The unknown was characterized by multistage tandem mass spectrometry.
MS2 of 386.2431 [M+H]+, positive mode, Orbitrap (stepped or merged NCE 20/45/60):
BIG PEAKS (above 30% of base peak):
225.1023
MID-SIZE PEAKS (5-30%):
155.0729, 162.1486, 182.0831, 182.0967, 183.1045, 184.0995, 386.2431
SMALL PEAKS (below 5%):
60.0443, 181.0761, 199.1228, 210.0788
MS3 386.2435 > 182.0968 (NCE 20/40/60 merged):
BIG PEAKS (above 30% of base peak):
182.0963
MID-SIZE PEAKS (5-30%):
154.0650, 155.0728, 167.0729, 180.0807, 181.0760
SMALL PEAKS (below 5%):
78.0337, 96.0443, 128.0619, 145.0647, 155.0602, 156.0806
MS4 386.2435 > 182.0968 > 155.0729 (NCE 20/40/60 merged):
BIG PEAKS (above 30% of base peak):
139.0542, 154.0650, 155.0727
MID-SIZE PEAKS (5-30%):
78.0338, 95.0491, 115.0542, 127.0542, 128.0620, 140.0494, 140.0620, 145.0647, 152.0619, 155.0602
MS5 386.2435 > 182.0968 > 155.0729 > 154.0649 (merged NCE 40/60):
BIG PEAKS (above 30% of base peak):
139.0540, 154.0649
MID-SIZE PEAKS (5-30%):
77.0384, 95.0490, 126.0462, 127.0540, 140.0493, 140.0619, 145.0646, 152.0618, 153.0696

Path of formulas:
C22H32N3O3+ -(C9H20N2O3)-> C13H12N+ -(C2H3)-> C11H9N+ -(H)-> C11H8N+
Q: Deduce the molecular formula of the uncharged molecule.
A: C22H31N3O3
Q: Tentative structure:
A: CC(NC(=O)NC(CO)CC(O)C(C)(C)C)c1ccc(-c2ccncc2)cc1
